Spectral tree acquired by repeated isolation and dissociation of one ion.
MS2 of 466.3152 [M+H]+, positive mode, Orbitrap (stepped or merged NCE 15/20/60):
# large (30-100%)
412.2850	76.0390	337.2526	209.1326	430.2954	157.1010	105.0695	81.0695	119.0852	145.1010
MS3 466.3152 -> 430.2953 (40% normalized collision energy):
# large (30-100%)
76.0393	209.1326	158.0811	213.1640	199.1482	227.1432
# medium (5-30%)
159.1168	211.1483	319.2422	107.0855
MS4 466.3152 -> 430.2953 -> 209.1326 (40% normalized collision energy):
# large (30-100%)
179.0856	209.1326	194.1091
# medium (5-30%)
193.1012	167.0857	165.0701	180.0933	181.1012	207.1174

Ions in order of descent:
C26H44NO6+ -(H4O2)-> C26H40NO4+
formula: C26H43NO6
class: Lipids and lipid-like molecules > Steroids and steroid derivatives > Bile acids, alcohols and derivatives
np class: Terpenoids; Steroids
name: Glycocholic acid
smiles: CC(CCC(=O)NCC(=O)O)C1CCC2C3C(O)CC4CC(O)CCC4(C)C3CC(O)C12C
